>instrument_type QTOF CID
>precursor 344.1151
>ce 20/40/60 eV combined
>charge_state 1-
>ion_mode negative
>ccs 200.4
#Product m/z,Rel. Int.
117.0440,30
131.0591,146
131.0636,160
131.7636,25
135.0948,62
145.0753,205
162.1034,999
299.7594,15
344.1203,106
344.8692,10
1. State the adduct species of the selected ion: [M-H]-
2. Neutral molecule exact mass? 345.1244
3. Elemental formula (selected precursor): C18H19ClN3O2-
4. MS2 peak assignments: 162.1034 C9H12N3-, 145.0753 C9H9N2-, 131.0591 C8H7N2-
5. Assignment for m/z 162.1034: C9H12N3-
6. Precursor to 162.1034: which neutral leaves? C9H7ClO2
7. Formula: C18H20ClN3O2
8. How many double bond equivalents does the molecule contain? 10
9. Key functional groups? amide; methoxy; benzene ring; imidazole; aryl chloride
10. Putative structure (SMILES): COc1ccc(Cl)cc1CC(=O)N1CCc2nc[nH]c2C12CCC2
